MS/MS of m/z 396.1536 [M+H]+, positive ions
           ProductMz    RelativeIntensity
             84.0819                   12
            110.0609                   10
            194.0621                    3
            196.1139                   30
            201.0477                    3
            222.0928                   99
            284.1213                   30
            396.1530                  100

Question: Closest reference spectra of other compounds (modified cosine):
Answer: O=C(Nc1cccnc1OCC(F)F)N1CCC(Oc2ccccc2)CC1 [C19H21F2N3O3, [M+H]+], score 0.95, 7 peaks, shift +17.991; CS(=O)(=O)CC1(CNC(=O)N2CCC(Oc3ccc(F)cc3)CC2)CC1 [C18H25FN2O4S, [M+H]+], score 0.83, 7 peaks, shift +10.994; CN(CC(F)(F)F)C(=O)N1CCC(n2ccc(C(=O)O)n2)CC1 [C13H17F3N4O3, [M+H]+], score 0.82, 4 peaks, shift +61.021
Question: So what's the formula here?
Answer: C19H20F3N3O3
Question: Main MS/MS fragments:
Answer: 222.0928 C12H13FNO2+; 84.0819 C5H10N+
Question: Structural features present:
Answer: urea; benzene ring; pyridine; piperidine; aryl fluoride
Question: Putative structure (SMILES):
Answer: O=C(Nc1cccnc1OCC(F)F)N1CCC(Oc2ccc(F)cc2)CC1
Question: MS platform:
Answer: Bruker timsTOF Pro 2
Question: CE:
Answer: 20 eV
Question: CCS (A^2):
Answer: 193.2
